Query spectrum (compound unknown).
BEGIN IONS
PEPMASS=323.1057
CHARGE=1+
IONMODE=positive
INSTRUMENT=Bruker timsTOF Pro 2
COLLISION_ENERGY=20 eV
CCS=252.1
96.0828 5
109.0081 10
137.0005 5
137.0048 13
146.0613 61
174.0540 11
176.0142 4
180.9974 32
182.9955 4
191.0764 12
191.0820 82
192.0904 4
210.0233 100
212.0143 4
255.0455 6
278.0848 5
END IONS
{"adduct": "[M+H]+", "formula": "C15H18N2O4S", "smiles": "NC(=O)CN(C1CCCC1)S(=O)(=O)c1cc2ccccc2o1", "name": "2-(N-cyclopentyl-1-benzofuran-2-sulfonamido)acetamide"}
